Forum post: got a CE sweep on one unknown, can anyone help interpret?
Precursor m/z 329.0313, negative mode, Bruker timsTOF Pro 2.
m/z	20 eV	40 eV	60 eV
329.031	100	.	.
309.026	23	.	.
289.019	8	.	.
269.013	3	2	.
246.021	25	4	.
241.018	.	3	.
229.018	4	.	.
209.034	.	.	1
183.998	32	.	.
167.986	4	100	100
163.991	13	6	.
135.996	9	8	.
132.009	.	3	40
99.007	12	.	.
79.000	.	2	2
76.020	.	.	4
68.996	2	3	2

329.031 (C14H9ClF3N2O2-) rules the low-energy spectrum, and 167.986 (C7H3ClNO2-) rules the high-energy one.
Adduct	[M-H]-
Fragments	309.026 C14H8ClF2N2O2-, 167.986 C7H3ClNO2-, 163.991 C8H3ClNO-, 132.009 C7H2NO2-, 99.007 C2H2F3O-
Formula	C14H10ClF3N2O2
Smiles	O=C(Nc1ccc(Cl)cc1OCC(F)(F)F)c1ccncc1
